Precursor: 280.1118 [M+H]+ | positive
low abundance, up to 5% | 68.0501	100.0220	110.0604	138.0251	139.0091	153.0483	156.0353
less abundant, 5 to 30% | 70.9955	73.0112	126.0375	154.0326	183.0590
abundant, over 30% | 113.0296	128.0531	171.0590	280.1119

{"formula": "C13H17N3O2S", "precursor_ion": "C13H18N3O2S+", "fragments": "171.0590 C7H11N2OS+, 128.0531 C6H10NS+, 113.0296 C5H7NS+", "smiles": "CCc1nc(C)c(C(=O)NCc2c(C)noc2C)s1", "instrument": "Bruker timsTOF Pro 2", "collision_energy": "stepped 20/40/60 eV", "ccs": "172.4"}
